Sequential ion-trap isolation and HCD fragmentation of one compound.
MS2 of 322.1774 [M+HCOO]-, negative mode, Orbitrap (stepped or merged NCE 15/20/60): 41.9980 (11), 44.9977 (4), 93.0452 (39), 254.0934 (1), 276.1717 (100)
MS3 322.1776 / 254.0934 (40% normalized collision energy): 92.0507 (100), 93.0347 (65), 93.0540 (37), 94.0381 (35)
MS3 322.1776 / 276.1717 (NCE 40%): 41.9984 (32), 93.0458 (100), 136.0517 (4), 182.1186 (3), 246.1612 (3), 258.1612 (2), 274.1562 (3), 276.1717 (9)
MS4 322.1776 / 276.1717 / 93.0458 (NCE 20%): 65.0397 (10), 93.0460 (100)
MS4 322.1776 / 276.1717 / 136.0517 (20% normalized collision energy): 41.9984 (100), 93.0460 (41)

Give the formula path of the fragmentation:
C16H24N3O4-, minus CH2O2 gives C15H22N3O2-, minus C10H17NO2 gives C5H5N2-
C16H24N3O4-, minus CH2O2 gives C15H22N3O2-, minus C9H16O gives C6H6N3O-
Q: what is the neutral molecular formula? C15H23N3O2. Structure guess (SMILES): Cc1nnccc1C(=O)NC1(CO)CCCCCCC1.
